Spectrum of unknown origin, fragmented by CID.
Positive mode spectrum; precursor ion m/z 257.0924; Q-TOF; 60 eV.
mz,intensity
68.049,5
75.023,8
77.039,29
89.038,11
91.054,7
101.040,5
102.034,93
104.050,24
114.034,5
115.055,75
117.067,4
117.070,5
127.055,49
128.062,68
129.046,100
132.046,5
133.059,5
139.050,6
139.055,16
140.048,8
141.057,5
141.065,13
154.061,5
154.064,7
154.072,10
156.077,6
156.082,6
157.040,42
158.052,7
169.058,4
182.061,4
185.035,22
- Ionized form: [M+H]+
- Mass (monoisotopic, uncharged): 256.0848
- Fragment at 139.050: C6H7N2O2+
- What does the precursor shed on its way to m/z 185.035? C4H8O
- What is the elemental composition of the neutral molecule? C14H12N2O3
- Candidate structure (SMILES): c1ccc2oc(-c3noc(C4CCOC4)n3)cc2c1
